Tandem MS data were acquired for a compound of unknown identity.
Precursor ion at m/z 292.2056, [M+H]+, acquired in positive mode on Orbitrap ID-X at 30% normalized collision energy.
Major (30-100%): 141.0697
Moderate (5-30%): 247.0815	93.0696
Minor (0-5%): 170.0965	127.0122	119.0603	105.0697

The [M+H]+ assignment implies a neutral mass of 292.2056 - 1.0073 = 291.1983 Da.
Accurate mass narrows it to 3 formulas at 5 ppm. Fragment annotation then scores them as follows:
C11H23F2N7 +0.1 ppm, 10%
C13H29N3O2S +0.9 ppm, 0%
C21H25N -1.3 ppm, 80%
C21H25N accounts for the largest share of fragment intensity and is selected (-1.3 ppm, RDBE 10).
Key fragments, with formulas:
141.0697 C11H9+, loss of C10H17N
93.0696 C7H9+, loss of C14H17N
Which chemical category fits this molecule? Benzenoids > Naphthalenes
Best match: terbinafine (C21H25N), SMILES C(C)(C)(C)C#CC=CCN(C)Cc1cccc2ccccc12
